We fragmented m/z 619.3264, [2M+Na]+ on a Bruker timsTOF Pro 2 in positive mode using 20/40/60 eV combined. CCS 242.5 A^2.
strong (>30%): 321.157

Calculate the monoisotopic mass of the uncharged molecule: 298.1681. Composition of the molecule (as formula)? C18H22N2O2. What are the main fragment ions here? 321.157 C18H22N2NaO2+.
